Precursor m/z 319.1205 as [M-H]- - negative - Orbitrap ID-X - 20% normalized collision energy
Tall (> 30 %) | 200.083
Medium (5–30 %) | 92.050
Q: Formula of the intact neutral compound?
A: C18H16N4O2
Q: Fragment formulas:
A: 200.083 C11H10N3O-, 92.050 C6H6N-
Q: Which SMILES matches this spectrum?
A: Cn1nc(-c2cccc(NC(=O)Nc3ccccc3)c2)ccc1=O
